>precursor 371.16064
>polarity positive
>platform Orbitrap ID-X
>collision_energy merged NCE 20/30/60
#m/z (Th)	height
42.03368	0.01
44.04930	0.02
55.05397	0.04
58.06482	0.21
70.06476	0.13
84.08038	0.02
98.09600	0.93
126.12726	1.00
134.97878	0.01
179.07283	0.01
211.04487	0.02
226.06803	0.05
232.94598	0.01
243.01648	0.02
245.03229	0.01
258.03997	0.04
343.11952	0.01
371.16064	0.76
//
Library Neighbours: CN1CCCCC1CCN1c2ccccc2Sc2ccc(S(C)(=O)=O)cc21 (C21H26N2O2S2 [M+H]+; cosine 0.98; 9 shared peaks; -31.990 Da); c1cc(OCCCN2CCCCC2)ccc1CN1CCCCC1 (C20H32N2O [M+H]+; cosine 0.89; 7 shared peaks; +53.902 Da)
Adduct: [M+H]+
Formula: C21H26N2S2
Fragments: 126.12726 C8H16N+, 98.09600 C6H12N+, 58.06482 C3H8N+
Smiles: CSc1ccc2c(c1)N(CCC1CCCCN1C)c1ccccc1S2
Name: thioridazine
